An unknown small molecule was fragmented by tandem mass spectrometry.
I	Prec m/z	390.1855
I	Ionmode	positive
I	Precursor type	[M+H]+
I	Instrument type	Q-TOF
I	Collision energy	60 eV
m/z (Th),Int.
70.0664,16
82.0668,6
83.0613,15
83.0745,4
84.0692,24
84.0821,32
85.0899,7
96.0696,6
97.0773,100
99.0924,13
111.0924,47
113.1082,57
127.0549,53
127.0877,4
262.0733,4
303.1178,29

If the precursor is [M+H]+, then M = 390.1855 - 1.0073 = 389.1782 Da.
Formula: C20H27N3O3S, +2.3 ppm, RDBE 9 (one of 88 candidates at 10 ppm).
Fragment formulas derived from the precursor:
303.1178 C16H19N2O2S+, loss of C4H9NO
127.0549 C10H7+, loss of C10H21N3O3S
113.1082 C6H13N2+, loss of C14H15NO3S
111.0924 C6H11N2+, loss of C14H17NO3S
97.0773 C5H9N2+, loss of C15H19NO3S
84.0821 C5H10N+, loss of C15H18N2O3S
84.0692 C4H8N2+, loss of C16H20NO3S
83.0613 C4H7N2+, loss of C16H21NO3S
70.0664 C4H8N+, loss of C16H20N2O3S
Fragment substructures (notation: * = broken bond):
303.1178 *C(C)N1CCN(S(=O)(=O)c2ccc3ccccc3c2)CC1
127.0549 *c1ccc2ccccc2c1
113.1082 *C(C)N1CCN(*)CC1
111.0924 *C(C)N1CCN(*)CC1
Taken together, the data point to 2-[4-(naphthalene-2-sulfonyl)piperazin-1-yl]-N-(propan-2-yl)propanamide (C20H27N3O3S; CC(C)NC(=O)C(C)N1CCN(S(=O)(=O)c2ccc3ccccc3c2)CC1).
